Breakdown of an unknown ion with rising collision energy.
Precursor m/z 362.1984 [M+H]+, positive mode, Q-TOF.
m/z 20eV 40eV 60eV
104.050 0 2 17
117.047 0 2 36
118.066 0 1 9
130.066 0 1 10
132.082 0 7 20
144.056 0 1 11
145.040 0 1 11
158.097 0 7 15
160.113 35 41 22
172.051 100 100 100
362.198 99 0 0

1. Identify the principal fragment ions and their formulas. 172.051 C9H6N3O+; 160.113 C11H14N+; 158.097 C11H12N+; 145.040 C8H5N2O+; 144.056 C8H6N3+; 132.082 C9H10N+; 117.047 C7H5N2+; 104.050 C7H6N+
2. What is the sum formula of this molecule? C21H23N5O
3. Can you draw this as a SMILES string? CN(C(=O)c1cccnc1-n1cccn1)C1CCCN(c2ccccc2)C1
